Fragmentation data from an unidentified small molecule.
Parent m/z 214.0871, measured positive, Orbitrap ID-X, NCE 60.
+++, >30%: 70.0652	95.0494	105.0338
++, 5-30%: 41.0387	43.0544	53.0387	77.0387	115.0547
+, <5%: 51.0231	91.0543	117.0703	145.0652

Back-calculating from [M+H-H2O]+, 214.0871 + 17.0033 yields a neutral mass of 231.0904 Da.
How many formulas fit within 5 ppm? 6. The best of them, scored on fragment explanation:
C8H16F3NOS -0.4 ppm, 26%
C6H13N7OS +0.7 ppm, 32%
C10H14FNO4 -1.3 ppm, 97%
C5H15ClFN5O2 +2.4 ppm, 94%
C13H13NO3 +3.7 ppm, 100%
The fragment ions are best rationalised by C13H13NO3 (delta +3.7 ppm, RDBE 8).
Subformula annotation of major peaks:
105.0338 C7H5O+, loss of C6H7NO; benzoyl
95.0494 C6H7O+, loss of C7H5NO
77.0387 C6H5+, loss of C7H7NO2; phenyl
70.0652 C4H8N+, loss of C9H4O2; pyrrolinium (proline/pyrrolidine immonium)
53.0387 C4H5+, loss of C9H7NO2
43.0544 C3H7+, loss of C10H5NO2
41.0387 C3H5+, loss of C10H7NO2
Answer: C13H13NO3, O=C(c1ccccc1)N1CC2CC1(C(=O)O)C2
